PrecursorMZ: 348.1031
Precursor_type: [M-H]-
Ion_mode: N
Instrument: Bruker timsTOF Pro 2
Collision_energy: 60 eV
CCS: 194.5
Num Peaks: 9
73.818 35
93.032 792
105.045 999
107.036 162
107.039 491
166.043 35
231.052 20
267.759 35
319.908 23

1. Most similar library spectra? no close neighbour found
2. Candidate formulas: C16H19N3O4S (+2.1 ppm), C12H23F3NO3PS (+4.4 ppm), C11H25FNO6PS (-5.9 ppm), C17H20FN3S2 (+6.0 ppm), C10H24NO10P (-9.8 ppm); 86 CHNOPSFCl formulas within 10 ppm
3. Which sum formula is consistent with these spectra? C16H19N3O4S
4. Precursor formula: C16H18N3O4S-
5. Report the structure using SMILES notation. COc1ccc(S(=O)(=O)N2CC(NC(=O)c3cc[nH]c3C)C2)cc1
